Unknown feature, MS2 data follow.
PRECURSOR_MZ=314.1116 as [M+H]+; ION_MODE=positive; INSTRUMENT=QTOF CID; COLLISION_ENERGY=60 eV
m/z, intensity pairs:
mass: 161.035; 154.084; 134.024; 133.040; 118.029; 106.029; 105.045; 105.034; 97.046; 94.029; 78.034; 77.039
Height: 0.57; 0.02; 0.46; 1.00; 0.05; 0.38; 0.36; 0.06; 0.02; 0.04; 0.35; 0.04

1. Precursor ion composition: C14H15F3N3O2+
2. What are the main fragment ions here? 161.035 C8H5N2O2+; 133.040 C7H5N2O+; 118.029 C7H4NO+; 105.045 C6H5N2+; 94.029 C5H4NO+; 78.034 C5H4N+
3. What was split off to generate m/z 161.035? C6H10F3N
4. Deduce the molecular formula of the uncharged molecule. C14H14F3N3O2
5. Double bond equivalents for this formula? 8
6. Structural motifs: amide, furan, pyrazole, trifluoromethyl
7. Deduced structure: CC1(CC(F)(F)F)CN(C(=O)c2c[nH]nc2-c2ccoc2)C1
8. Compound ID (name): 3-(furan-3-yl)-4-[3-methyl-3-(2,2,2-trifluoroethyl)azetidine-1-carbonyl]-1H-pyrazole
